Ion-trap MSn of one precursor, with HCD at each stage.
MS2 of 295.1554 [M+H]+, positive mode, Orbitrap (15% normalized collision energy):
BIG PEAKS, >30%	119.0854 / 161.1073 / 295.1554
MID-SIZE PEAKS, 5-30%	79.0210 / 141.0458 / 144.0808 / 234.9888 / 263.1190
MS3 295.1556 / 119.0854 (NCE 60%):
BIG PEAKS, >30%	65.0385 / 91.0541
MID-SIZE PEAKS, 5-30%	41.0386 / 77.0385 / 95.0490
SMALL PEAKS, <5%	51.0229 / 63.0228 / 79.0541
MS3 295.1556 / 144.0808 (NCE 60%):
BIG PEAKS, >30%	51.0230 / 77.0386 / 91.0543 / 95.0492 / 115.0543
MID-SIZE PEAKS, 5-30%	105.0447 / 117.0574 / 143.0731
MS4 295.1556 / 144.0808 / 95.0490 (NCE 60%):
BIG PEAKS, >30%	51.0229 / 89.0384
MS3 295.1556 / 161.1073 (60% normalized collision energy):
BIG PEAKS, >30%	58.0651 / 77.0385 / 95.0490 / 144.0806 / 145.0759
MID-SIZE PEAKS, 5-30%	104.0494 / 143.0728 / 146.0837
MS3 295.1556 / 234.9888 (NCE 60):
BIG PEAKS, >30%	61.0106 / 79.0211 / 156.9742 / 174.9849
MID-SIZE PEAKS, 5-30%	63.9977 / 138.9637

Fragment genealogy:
C17H19N4O+, minus C8H8N4O gives C9H11+
C17H19N4O+, minus C7H6N2O gives C10H13N2+
FORMULA	C17H18N4O
SMILES	n1ccncc1C(C)c1nc(C(C)(C)c2ccccc2)no1
